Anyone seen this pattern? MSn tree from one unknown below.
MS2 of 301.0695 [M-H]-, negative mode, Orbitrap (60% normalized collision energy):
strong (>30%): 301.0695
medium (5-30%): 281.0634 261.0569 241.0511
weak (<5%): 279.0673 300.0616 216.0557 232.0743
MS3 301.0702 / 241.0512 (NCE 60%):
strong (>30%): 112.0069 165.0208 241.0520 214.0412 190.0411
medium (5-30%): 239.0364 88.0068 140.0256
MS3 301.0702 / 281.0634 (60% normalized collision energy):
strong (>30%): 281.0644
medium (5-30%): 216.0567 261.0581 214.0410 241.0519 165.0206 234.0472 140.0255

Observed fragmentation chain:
C15H8F3N4-, minus F3H3 gives C15H5N4-
C15H8F3N4-, minus FH gives C15H7F2N4-
Composition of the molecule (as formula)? C15H9F3N4. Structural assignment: [nH]1c(-c2ccc3nc(C(F)(F)F)[nH]c3c2)nc2ccccc12. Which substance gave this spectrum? 2-(trifluoromethyl)-5,2'-bis(1H-benzimidazole).
